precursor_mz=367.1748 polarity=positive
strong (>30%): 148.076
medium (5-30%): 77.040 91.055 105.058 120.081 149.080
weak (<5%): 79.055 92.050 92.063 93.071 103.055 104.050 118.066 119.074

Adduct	[M+H]+
Candidate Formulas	C13H27FN6OS2 (+0.9 ppm), C18H21F3N4O (+2.1 ppm), C17H31FO3S2 (-6.4 ppm), C18H27N2O4P (-9.1 ppm); 68 CHNOPSFCl formulas within 10 ppm
Formula	C18H21F3N4O
Fragments	148.076 C9H10NO+, 120.081 C8H10N+
Groups	amide; aniline nitrogen; benzene ring; piperidine; imidazole; trifluoromethyl
Name	N,N-dimethyl-4-{3-[5-(trifluoromethyl)-1H-imidazol-2-yl]piperidine-1-carbonyl}aniline
Smiles	[nH]1c(C(F)(F)F)cnc1C1CCCN(C(=O)c2ccc(N(C)C)cc2)C1
Instrument	Bruker timsTOF Pro 2
Collision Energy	60 eV
Ccs	184.5
